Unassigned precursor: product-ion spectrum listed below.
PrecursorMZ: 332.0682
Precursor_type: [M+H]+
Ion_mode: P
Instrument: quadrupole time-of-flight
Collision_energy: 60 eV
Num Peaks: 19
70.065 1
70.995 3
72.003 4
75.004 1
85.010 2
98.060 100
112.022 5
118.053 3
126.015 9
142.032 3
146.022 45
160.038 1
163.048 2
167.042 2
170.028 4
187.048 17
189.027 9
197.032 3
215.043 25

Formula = C13H12F3N3O2S
Name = 2-(methoxymethyl)-4-methyl-N-[4-(trifluoromethyl)pyridin-2-yl]-1,3-thiazole-5-carboxamide
Smiles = COCc1nc(C)c(C(=O)Nc2cc(C(F)(F)F)ccn2)s1
